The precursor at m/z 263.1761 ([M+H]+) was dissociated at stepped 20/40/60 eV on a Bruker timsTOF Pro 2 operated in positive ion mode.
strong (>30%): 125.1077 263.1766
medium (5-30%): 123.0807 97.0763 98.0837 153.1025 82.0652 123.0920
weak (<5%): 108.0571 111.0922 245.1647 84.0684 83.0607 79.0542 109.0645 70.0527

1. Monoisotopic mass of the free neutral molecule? 262.1681
2. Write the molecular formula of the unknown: C15H22N2O2
3. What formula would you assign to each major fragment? 153.1025 C8H13N2O+; 125.1077 C7H13N2+; 123.0920 C7H11N2+; 123.0807 C8H11O+; 108.0571 C7H8O+; 98.0837 C5H10N2+; 97.0763 C5H9N2+; 82.0652 C5H8N+
4. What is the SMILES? C(CC#N)CCN1CCOCC1c1ccc(CC)o1
